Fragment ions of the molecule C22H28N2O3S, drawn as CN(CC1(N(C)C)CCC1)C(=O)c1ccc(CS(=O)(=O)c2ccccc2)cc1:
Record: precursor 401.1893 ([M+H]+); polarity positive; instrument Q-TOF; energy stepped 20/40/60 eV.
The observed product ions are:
> 84.0808 / 9
> 89.0386 / 5
> 90.0465 / 34
> 98.0966 / 3
> 112.1124 / 14
> 118.0418 / 92
> 133.0290 / 7
> 215.1313 / 60
> 259.0430 / 30
> 356.1321 / 30
> 358.1305 / 3
> 401.1904 / 100
Ion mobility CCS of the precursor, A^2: 206.3
